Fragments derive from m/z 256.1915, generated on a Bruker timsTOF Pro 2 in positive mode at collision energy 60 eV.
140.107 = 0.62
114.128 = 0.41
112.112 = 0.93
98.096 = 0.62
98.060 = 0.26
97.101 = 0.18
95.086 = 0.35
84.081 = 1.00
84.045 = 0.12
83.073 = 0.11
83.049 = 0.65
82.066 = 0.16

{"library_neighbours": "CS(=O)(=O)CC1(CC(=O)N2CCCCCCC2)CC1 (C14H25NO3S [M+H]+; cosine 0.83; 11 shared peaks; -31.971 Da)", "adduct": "[M+H]+", "neutral_mass": "255.1834", "formula": "C14H25NO3", "fragments": "140.107 C8H14NO+; 114.128 C7H16N+; 112.112 C7H14N+; 98.096 C6H12N+; 98.060 C5H8NO+; 95.086 C7H11+; 84.081 C5H10N+; 83.049 C5H7O+", "smiles": "CCC1CCCN(C(=O)CC(C)(C)CC(=O)O)C1", "name": "5-(3-ethylpiperidin-1-yl)-3,3-dimethyl-5-oxopentanoic acid"}
